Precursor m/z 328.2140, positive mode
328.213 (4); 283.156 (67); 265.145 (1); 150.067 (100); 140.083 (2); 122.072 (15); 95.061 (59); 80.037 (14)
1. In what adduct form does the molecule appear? [M+H]+
2. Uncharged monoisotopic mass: 327.2059
3. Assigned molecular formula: C18H25N5O
4. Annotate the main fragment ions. 283.156 C16H19N4O+; 150.067 C7H8N3O+; 122.072 C6H8N3+; 95.061 C5H7N2+; 80.037 C4H4N2+
5. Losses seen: C2H7N (dimethylamine or ethylamine) to 283.156
6. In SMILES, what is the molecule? Cc1ccc(C(CNC(=O)c2cnc(N(C)C)cn2)N(C)C)cc1
7. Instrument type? Bruker timsTOF Pro 2
8. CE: stepped 20/40/60 eV
9. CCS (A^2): 185.5
